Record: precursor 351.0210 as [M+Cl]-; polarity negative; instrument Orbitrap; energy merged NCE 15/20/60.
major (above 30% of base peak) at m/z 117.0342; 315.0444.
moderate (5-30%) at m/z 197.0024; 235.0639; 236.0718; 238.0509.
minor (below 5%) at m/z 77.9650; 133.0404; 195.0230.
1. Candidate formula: C15H12N2O4S
2. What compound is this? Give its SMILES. NS(=O)(=O)c1ccc(Nc2cc(=O)oc3ccccc23)cc1
